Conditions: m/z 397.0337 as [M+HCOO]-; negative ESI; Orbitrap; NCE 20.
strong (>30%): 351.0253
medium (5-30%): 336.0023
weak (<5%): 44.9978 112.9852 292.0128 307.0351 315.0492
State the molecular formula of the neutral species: C16H13ClO7
So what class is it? Isocoumarins and derivatives
Natural-product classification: Shikimates and Phenylpropanoids / Coumarins
Identity: (1R)-2-chloro-1,7-dihydroxy-3,9-dimethoxy-1-methylbenzo[c]chromene-4,6-dione
Can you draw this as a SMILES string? COC1=C(Cl)C(C)(O)c2c(oc(=O)c3c(O)cc(OC)cc23)C1=O
Biological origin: Rhizopycnis vagum
